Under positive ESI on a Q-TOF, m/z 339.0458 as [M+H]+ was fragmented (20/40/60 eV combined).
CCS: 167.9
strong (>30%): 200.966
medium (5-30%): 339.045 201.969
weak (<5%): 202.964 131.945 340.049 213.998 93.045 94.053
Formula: C13H15BrN4O2
Groups: amide, methoxy, pyridine, pyrazole, aryl bromide
Smiles: COc1ccc(N(C)C(=O)c2nn(C)c(C)c2Br)nc1
